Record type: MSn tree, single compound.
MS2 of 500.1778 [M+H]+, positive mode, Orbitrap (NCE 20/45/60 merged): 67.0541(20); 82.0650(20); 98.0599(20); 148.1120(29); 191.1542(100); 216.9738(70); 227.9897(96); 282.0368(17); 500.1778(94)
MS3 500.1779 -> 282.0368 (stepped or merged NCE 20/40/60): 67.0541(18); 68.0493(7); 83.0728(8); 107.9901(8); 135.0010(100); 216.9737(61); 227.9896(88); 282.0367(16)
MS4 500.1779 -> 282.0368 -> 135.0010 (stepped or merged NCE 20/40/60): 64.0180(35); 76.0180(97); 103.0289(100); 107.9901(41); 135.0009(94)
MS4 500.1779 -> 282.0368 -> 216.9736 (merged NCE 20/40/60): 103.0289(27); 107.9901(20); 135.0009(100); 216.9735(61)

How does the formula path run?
C24H30N5O3S2+ -(C13H18N2O)-> C11H12N3O2S2+ -(C5H9NO2S)-> C6H3N2S+
Question: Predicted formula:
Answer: C24H29N5O3S2
Question: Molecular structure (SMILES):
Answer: Cc1cccc(N2CCN(C(=O)C3CCN(S(=O)(=O)c4cccc5nsnc45)CC3)CC2)c1C
Question: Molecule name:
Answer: 4-({4-[4-(2,3-DIMETHYLPHENYL)PIPERAZINE-1-CARBONYL]PIPERIDIN-1-YL}SULFONYL)-2,1,3-BENZOTHIADIAZOLE
